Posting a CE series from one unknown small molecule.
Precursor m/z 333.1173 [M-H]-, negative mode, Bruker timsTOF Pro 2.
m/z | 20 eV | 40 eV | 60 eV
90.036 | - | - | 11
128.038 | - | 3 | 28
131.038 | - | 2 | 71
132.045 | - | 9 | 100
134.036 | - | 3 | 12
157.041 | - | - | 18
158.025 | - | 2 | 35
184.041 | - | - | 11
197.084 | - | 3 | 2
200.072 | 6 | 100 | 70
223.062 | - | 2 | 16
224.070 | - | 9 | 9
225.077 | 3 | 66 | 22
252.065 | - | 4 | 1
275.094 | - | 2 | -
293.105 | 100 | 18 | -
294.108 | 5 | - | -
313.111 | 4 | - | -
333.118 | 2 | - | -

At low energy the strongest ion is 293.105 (C16H13N4O2-), but at high energy 132.045 (C8H6NO-) outgrows it.
FORMULA: C16H16F2N4O2
SMILES: Cc1[nH]nc(C(F)F)c1NC(=O)c1cccc(NC(=O)C2CC2)c1
